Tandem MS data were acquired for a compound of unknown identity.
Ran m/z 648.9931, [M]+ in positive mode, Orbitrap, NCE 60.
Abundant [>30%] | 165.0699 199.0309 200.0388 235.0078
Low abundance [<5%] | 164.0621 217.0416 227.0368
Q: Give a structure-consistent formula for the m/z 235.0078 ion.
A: C13H9Cl2+
Q: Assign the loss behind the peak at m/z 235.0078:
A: C18H14Cl4N2O
Q: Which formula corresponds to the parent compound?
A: C31H23Cl6N2O+
Q: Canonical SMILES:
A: Clc1ccc(C(c2ccc(Cl)cc2)n2cc[n+](CC(OCc3ccc(Cl)cc3Cl)c3ccc(Cl)cc3Cl)c2)cc1
Q: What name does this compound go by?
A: Calmidazolium
